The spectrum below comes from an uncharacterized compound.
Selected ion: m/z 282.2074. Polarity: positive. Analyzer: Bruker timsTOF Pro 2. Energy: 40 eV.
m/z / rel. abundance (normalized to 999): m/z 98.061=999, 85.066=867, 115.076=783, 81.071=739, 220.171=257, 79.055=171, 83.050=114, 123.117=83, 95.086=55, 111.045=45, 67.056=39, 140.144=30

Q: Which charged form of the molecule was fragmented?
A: [M+H]+
Q: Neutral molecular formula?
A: C16H27NO3
Q: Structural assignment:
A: COC1(C(=O)NC2CC2C2CCCCC2)CCOCC1
